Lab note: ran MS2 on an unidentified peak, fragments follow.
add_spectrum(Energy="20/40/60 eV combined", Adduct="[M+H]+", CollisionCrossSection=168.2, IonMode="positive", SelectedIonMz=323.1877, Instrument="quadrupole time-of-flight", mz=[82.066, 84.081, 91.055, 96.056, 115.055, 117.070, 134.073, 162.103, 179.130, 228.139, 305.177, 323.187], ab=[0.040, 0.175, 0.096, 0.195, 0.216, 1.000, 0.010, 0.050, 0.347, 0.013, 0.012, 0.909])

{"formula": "C19H22N4O", "smiles": "O=C(C1CCc2ccccc21)N1CCC(Nc2cccnn2)CC1"}
